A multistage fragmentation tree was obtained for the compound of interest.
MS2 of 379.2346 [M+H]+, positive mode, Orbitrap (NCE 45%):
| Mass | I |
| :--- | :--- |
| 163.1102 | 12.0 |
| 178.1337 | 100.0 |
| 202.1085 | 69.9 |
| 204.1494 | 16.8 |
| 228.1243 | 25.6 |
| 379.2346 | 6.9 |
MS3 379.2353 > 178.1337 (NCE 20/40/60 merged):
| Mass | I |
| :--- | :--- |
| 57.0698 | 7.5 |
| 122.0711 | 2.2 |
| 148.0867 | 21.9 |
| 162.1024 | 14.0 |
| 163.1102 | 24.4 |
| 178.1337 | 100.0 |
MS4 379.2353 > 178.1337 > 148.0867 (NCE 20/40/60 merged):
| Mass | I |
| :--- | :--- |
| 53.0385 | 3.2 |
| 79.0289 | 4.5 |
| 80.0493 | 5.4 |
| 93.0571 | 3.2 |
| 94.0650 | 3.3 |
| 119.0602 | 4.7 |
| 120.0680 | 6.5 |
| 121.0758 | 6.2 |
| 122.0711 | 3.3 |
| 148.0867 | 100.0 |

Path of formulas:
C20H27N8+ -(C10H11N5)-> C10H16N3+ -(C2H6)-> C8H10N3+
Formula	C20H26N8
Smiles	Cc1ccn(-c2ccc(N3CCN(c4ccc(C(C)(C)C)nn4)CC3)nn2)n1
Name	3-[4-(6-tert-butylpyridazin-3-yl)piperazin-1-yl]-6-(3-methyl-1H-pyrazol-1-yl)pyridazine
